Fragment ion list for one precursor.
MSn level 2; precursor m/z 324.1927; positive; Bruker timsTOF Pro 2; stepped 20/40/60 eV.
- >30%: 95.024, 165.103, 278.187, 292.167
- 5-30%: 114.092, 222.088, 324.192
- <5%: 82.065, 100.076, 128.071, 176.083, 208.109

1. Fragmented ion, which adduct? [M+H]+
2. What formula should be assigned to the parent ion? C16H26N3O4+
3. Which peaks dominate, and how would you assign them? 292.167 C15H22N3O3+, 165.103 C9H13N2O+, 95.024 C4H3N2O+
4. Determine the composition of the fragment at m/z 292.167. C15H22N3O3+
5. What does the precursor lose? CH4O (methanol) to 292.167
6. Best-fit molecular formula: C16H25N3O4
7. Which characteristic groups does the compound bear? carboxylic acid, amide, methoxy, pyrrolidine, pyrazole
8. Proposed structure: CCC(CC)n1ccc(C(=O)N2CCCC2(COC)C(=O)O)n1
